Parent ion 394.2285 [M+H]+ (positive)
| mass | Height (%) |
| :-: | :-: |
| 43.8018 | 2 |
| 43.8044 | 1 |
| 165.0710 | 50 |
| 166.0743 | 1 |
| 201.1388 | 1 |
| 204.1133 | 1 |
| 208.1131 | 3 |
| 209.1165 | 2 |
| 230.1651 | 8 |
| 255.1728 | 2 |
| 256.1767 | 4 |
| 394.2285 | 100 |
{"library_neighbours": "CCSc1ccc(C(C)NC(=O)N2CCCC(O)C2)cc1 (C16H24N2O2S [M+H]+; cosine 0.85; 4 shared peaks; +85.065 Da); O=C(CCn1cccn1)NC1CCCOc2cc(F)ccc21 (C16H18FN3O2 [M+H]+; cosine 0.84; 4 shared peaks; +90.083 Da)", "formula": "C24H28FN3O", "fragments": "230.1651 C14H20N3+, 208.1131 C12H15FNO+, 165.0710 C10H10FO+", "groups": "ketone; tertiary amine; aniline nitrogen; benzene ring; piperidine; aryl fluoride", "smiles": "c1cc(C(=O)CCCN2CCC3C(C2)c2cccc4c2N3CCN4C)ccc1F", "name": "lumateperone", "instrument": "Orbitrap ID-X", "collision_energy": "NCE 20%"}
